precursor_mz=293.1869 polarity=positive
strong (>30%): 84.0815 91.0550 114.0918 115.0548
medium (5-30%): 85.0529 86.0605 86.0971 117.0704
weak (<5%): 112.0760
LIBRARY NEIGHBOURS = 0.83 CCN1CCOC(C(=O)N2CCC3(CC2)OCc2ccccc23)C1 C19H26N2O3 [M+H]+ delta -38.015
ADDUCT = [M+H]+
FORMULA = C16H24N2O3
SMILES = CCN1CCOC(C(=O)NCC(O)Cc2ccccc2)C1
NAME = 4-ethyl-N-(2-hydroxy-3-phenylpropyl)morpholine-2-carboxamide
INSTRUMENT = Bruker timsTOF Pro 2
COLLISION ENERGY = 60 eV
CCS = 176.1
